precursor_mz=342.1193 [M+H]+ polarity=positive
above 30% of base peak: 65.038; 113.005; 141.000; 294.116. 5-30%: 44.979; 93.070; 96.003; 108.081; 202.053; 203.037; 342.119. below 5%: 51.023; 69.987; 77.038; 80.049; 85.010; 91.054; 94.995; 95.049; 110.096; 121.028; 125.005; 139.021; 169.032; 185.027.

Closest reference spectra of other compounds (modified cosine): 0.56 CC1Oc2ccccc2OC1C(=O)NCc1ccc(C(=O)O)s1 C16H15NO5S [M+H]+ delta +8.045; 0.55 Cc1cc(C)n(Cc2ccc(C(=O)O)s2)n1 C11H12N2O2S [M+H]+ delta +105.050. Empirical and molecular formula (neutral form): C16H23NO3S2. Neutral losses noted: CH4S (methanethiol) to 294.116. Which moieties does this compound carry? sulfonamide; thioether; benzene ring; piperidine; pyrrolidine. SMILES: CCOc1ccccc1S(=O)(=O)N1C2CCC1CC(SC)C2. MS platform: Orbitrap ID-X, MSn scans merged into one pseudo-MS2. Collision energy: NCE 20/30/40/60 merged.
